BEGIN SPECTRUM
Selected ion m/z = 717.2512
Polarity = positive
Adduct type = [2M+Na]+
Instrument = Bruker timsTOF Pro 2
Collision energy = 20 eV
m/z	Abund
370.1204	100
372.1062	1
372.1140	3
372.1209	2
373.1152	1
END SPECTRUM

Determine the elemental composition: C17H21N3O3S
